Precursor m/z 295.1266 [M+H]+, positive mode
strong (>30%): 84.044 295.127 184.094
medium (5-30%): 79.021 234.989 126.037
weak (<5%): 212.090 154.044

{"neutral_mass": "294.1191", "candidate_formulas": "C12H17F3N2O3 (+0.7 ppm), C8H16F2N8S (+2.2 ppm), C7H18ClF3N6O (+3.6 ppm); 17 CHNOPSFCl formulas within 5 ppm", "formula": "C12H17F3N2O3", "smiles": "FC(F)(F)C1CN(C(=O)C2CCC(=O)N2)CC(C)(C)O1", "instrument": "Orbitrap ID-X", "collision_energy": "20% (normalized)"}
